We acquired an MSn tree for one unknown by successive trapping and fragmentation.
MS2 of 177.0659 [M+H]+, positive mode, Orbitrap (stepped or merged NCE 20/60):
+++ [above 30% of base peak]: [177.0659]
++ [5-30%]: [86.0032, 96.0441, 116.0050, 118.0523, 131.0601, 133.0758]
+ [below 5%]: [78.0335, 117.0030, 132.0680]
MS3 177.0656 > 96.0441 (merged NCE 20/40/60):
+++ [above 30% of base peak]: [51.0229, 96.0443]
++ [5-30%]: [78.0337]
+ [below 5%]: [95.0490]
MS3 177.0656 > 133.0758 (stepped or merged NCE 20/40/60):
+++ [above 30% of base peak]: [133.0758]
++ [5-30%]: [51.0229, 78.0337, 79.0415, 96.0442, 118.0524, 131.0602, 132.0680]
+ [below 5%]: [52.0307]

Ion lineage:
C9H9N2O2+ -(CO2)-> C8H9N2+
FORMULA	C9H8N2O2
SMILES	Cc1cnc2cc(C(=O)O)ccn12
NAME	3-METHYLIMIDAZO[1,2-A]PYRIDINE-7-CARBOXYLIC ACID
